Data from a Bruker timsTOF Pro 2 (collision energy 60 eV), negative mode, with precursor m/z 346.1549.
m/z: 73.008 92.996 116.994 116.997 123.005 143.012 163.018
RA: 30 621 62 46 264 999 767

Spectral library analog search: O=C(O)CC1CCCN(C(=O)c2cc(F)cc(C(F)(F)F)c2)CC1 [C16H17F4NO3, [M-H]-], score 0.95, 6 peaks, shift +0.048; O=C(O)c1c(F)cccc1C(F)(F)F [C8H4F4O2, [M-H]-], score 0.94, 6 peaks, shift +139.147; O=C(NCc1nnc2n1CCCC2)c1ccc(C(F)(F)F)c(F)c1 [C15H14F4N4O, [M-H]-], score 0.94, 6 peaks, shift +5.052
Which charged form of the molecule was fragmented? [M-H]-
Candidate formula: C16H21F4N3O
Annotate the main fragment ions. 163.018 C7H3F4-; 143.012 C7H2F3-; 123.005 C7HF2-
What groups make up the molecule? amide; tertiary amine; benzene ring; piperazine; trifluoromethyl; aryl fluoride
Assigned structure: CC(CNC(=O)c1ccc(F)c(C(F)(F)F)c1)N1CCN(C)CC1
